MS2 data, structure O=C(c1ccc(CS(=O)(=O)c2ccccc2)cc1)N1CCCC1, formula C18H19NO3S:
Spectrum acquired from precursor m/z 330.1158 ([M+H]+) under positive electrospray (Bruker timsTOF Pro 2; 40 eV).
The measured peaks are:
# Mass	height	annotation
89.039	2.5	C7H5+
90.047	17.2	C7H6+
98.060	5.7	C5H8NO+
118.042	93.4	C8H6O+
160.113	5.0	C11H14N+
161.119	6.4
188.107	4.7	C12H14NO+
189.115	100.0	C12H15NO+
